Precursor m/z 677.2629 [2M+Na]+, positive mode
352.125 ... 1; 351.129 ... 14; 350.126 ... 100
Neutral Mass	327.1365
Formula	C13H21N5O3S
Instrument	Bruker timsTOF Pro 2
Collision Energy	40 eV
Ccs	244.3
